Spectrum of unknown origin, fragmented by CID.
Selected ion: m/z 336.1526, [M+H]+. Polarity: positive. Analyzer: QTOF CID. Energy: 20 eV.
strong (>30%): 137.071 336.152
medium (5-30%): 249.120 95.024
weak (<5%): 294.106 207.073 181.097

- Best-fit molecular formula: C17H19F2N3O2
- Connectivity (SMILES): CC(C)n1cc(C(=O)N2CCOC(c3ccc(F)c(F)c3)C2)cn1
